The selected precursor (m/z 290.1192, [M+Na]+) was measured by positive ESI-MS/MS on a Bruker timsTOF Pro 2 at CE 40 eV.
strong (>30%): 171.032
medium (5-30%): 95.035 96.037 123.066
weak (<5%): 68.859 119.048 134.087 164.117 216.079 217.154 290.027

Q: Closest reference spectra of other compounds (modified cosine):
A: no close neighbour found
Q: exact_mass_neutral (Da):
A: 267.1293
Q: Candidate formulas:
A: C7H21N7S2 (0.0 ppm), C12H15F2N5 (+1.6 ppm), C14H21NO2S (+2.5 ppm); 10 CHNOPSFCl formulas within 10 ppm
Q: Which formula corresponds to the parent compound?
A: C14H21NO2S
Q: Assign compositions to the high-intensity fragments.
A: 171.032 C5H10NNaO2S+, 123.066 C5H10NNaO+, 95.035 C3H6NNaO+
Q: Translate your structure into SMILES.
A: CCCNC(=O)CS(=O)Cc1cc(C)ccc1C
Q: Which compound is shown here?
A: 2-[(2,5-dimethylphenyl)methanesulfinyl]-N-propylacetamide
